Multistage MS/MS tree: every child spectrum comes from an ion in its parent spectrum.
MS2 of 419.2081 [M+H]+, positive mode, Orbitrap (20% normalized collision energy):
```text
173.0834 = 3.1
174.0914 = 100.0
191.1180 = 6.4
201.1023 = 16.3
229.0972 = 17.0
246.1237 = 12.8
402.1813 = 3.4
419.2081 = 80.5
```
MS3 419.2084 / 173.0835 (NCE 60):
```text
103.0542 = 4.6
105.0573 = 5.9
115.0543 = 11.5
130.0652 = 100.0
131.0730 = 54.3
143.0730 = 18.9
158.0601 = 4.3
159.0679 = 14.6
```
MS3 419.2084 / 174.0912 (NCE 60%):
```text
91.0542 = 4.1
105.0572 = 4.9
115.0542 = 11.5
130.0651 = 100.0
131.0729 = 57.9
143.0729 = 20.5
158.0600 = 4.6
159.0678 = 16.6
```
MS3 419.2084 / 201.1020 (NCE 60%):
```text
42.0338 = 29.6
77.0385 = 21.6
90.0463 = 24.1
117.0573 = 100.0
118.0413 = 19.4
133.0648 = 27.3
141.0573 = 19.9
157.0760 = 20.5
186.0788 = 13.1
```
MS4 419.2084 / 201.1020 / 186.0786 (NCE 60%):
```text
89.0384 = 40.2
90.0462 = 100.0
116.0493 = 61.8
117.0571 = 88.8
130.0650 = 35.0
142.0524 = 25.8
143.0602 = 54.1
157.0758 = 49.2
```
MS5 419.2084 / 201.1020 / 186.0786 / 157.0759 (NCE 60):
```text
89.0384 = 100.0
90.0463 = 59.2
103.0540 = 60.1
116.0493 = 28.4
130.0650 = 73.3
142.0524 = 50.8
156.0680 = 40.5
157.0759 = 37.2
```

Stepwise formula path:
C24H27N4O3+, minus C13H16N3O2 gives C11H11NO+
C24H27N4O3+, minus C13H15N3O2 gives C11H12NO+
C24H27N4O3+, minus C12H14N2O2 gives C12H13N2O+, minus CH3 gives C11H10N2O+, minus CHO gives C10H9N2+
Q: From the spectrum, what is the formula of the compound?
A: C24H26N4O3
Q: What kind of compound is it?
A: Pyrazoles
Q: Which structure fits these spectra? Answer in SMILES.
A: c12ccc(OC)cc1c(CCNC(=O)Cc1c(-c3ccc(OC)cc3)n[nH]c1C)c[nH]2
